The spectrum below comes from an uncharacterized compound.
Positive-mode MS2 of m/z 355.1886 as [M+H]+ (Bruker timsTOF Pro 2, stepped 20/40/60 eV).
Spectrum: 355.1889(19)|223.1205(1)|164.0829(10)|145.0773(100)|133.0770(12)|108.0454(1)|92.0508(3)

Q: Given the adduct [M+H]+, what is the neutral mass? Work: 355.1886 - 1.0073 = 354.1813 Da.
Accurate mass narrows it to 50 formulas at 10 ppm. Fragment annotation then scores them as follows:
C18H22N6O2 +2.5 ppm, 100%
C13H23ClN10 +5.0 ppm, 100%
C17H26N2O6 +6.3 ppm, 100%
C13H20F2N10 -7.7 ppm, 100%
Tie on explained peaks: C18H22N6O2 vs C13H23ClN10. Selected C18H22N6O2 at +2.5 ppm, RDBE 11.
Main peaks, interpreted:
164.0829 C8H10N3O+, loss of C10H13N3O
145.0773 C9H9N2+, loss of C9H14N4O2
133.0770 C8H9N2+, loss of C10H14N4O2
92.0508 C6H6N+, loss of C12H17N5O2
Give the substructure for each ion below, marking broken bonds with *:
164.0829 *CN1CCC(*)(c2nc(C)no2)C1
145.0773 *Cc1cnc2ccc(C)cn12
133.0770 *c1cnc2ccc(C)cn12
Match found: C18H22N6O2 / CC(=O)NC1(c2nc(C)no2)CCN(Cc2cnc3ccc(C)cn23)C1
